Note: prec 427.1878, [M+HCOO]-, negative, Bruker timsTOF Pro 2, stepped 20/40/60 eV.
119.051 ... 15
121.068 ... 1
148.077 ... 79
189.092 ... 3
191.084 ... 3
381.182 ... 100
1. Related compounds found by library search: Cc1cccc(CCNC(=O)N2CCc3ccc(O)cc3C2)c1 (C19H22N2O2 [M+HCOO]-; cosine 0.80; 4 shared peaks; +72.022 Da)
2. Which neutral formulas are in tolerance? C22H26N2O4 (+0.9 ppm), C16H31ClN2O6 (+6.6 ppm), C11H26N8O7 (-7.5 ppm), C15H26ClF3N6 (+9.5 ppm); 73 CHNOPSFCl formulas within 10 ppm
3. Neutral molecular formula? C22H26N2O4
4. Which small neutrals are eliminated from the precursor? CH2O2 (formic acid from the adduct) to 381.182
5. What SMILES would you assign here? CC(C)C(NC(=O)N1CCc2ccc(O)cc2C1)c1ccc2c(c1)OCCO2
